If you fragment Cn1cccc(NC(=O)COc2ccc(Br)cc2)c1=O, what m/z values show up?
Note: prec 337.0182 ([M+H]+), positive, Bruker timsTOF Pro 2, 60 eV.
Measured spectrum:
peak 68.050 21
peak 75.023 17
peak 76.031 15
peak 78.047 35
peak 80.050 24
peak 81.057 55
peak 82.066 39
peak 93.058 38
peak 94.053 29
peak 109.076 72
peak 118.053 16
peak 125.072 30
peak 137.071 68
peak 148.064 46
peak 154.950 100
CCS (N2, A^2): 170.6
